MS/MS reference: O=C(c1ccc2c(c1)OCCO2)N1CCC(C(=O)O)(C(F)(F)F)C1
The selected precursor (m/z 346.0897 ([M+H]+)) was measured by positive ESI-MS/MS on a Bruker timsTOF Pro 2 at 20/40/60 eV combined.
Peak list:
strong (>30%): 346.0903 163.0394
medium (5-30%): 210.0378 146.0416 135.0444 107.0131
weak (<5%): 138.0528 118.0468
Collision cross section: 172.5
